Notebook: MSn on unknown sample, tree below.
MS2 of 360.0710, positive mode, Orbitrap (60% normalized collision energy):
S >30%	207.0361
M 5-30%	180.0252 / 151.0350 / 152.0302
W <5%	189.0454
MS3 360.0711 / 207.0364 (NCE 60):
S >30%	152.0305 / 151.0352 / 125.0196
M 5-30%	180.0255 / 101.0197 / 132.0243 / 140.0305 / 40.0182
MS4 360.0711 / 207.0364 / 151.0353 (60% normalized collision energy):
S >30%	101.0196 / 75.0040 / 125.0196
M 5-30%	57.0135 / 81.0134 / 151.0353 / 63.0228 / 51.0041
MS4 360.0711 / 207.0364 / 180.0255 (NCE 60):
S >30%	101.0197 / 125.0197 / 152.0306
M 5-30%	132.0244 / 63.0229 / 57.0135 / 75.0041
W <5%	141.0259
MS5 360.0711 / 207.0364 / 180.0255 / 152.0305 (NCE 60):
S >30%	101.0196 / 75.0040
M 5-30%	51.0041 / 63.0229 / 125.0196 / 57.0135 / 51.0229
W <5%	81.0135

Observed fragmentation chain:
C18H13ClF2N3O+, minus C8H8ClN gives C10H5F2N2O+, minus CN2O gives C9H5F2+
C18H13ClF2N3O+, minus C8H8ClN gives C10H5F2N2O+, minus CHN gives C9H4F2NO+, minus CO gives C8H4F2N+
Adduct: [M+H-H2O]+
Formula: C18H14ClF2N3O2
Smiles: c1n[nH]c(-c2c(F)cccc2F)c1C(=O)NCC(O)c1cccc(Cl)c1
